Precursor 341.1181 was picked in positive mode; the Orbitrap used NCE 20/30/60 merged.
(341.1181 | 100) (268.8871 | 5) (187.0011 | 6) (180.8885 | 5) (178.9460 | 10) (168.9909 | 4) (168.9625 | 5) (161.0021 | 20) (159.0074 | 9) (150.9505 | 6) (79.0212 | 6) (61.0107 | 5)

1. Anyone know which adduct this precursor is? [M+Na]+
2. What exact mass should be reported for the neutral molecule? 318.1292
3. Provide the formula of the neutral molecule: C16H16F2N4O
4. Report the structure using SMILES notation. O=C(NC1(C(F)F)CC1)c1nc(C2CC2)n(-c2ccccc2)n1
5. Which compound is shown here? 5-cyclopropyl-N-[1-(difluoromethyl)cyclopropyl]-1-phenyl-1H-1,2,4-triazole-3-carboxamide
